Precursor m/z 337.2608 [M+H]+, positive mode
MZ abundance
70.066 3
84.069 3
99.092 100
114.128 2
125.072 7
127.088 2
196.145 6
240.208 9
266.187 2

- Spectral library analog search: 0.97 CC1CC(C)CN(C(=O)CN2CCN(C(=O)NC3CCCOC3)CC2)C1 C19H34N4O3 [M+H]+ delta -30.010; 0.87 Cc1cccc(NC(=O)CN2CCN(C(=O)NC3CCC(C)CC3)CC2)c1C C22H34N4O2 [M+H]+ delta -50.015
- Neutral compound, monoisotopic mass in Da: 336.2525
- Formula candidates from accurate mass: C16H37N2O3P (-2.0 ppm), C17H37ClN2O2 (-2.5 ppm), C18H32N4O2 (+3.0 ppm), C17H36O6 (+6.9 ppm); 11 CHNOPSFCl formulas within 10 ppm
- Top-ranked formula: C18H32N4O2
- What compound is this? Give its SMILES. C1(C)CC(C)CN(C(=O)CN2CCN(C(=O)NC(C)C=C)CC2)C1
- MS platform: Bruker timsTOF Pro 2
- CE: 40 eV
- CCS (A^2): 193.6
